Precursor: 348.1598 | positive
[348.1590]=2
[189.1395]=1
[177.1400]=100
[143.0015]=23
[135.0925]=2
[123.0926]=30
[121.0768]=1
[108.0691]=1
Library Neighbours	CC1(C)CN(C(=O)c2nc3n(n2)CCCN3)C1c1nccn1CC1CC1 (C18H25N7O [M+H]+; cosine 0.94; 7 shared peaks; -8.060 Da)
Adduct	[M+H]+
Candidate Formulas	C17H22ClN5O (+3.6 ppm), C12H27FNO7P (+4.6 ppm), C14H25F4NO2S (-4.9 ppm), C18H17N7O (+8.8 ppm); 57 CHNOPSFCl formulas within 10 ppm
Formula	C17H22ClN5O
Precursor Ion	C17H23ClN5O+
Rdbe	9
Smiles	Cn1cc(Cl)c(C(=O)N2CC(C)(C)C2c2nccn2CC2CC2)n1
Instrument	Bruker timsTOF Pro 2
Collision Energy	stepped 20/40/60 eV
Ccs	184.8
